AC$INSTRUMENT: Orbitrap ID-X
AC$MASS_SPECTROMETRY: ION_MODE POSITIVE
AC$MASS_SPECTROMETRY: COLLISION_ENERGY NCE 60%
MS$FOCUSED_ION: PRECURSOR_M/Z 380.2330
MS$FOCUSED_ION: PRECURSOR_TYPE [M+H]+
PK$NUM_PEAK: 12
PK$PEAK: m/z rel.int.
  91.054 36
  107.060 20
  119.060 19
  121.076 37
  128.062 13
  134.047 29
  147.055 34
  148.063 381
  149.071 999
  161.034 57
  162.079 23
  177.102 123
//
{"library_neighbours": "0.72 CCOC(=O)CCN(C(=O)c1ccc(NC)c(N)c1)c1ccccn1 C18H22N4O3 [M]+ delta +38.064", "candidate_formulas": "C23H29N3O2 (-0.7 ppm), C14H31FN7O2P (-1.0 ppm), C18H32F3N3S (-3.1 ppm), C16H34FN5S2 (+4.6 ppm); 16 CHNOPSFCl formulas within 5 ppm", "formula": "C23H29N3O2", "diagnostic_ions": "91.054 = benzyl/tropylium", "name": "N-{2-[ethyl(methyl)amino]phenyl}-1-phenyl-7-oxa-2-azaspiro[3.5]nonane-2-carboxamide", "smiles": "CCN(C)c1ccccc1NC(=O)N1CC2(CCOCC2)C1c1ccccc1"}
